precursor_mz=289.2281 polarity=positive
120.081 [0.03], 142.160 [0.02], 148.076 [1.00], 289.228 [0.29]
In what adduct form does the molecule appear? [M+H]+. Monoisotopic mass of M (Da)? 288.2202. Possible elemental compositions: C18H28N2O (+2.3 ppm), C17H33ClO (-4.1 ppm), C11H25FN8 (+7.6 ppm); 6 CHNOPSFCl formulas within 10 ppm. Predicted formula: C18H28N2O. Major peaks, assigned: 148.076 C9H10NO+. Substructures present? amide; pyridine; pyrrolidine. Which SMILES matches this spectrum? CCC(C)(C)C1CCCN1C(=O)CCCc1ccccn1. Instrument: Bruker timsTOF Pro 2. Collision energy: 20 eV. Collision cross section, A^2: 172.2.
